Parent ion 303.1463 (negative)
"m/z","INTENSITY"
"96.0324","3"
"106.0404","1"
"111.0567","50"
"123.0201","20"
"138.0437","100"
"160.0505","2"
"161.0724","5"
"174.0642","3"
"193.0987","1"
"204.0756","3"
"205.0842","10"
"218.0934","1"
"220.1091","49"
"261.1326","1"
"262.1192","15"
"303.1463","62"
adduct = [M-H]-
neutral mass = 304.1535
candidate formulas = C15H20N4O3 (+0.1 ppm), C10H23F3N4OS (-2.9 ppm), C15H23ClF2N2 (+5.9 ppm); 21 CHNOPSFCl formulas within 10 ppm
formula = C15H20N4O3
fragments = 138.0437 C6H6N2O2-, 123.0201 C5H3N2O2-, 111.0567 C5H7N2O-
smiles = Cc1noc(C)c1NC(=O)C1CCCOC1c1cnn(C)c1
instrument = Bruker timsTOF Pro 2
collision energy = 20/40/60 eV combined
ccs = 173.1
